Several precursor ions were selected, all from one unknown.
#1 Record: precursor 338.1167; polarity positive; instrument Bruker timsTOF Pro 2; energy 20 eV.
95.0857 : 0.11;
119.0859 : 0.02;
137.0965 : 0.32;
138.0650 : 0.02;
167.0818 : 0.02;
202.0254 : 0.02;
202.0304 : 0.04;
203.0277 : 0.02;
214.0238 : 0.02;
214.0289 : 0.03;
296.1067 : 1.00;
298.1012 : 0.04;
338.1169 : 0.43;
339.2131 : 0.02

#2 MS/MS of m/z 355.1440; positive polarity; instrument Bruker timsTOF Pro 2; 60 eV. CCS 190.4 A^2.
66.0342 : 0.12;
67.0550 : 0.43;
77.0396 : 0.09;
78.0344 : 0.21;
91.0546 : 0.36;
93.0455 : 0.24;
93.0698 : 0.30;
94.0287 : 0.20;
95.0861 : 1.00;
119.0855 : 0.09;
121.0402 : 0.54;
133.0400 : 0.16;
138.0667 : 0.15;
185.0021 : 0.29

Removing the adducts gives 354.1360 from 338.1167 as [M+H-NH3]+; 354.1367 from 355.1440 as [M+H]+.
formula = C15H22N4O4S
fragments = from the [M+H]+ precursor, 121.0402 C6H5N2O+, 95.0861 C7H11+, 93.0698 C7H9+, 91.0546 C7H7+, 67.0550 C5H7+
smiles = O=C(N)CC(NC(=O)c1ccnc(S(N)(=O)=O)c1)C1CCCCC1
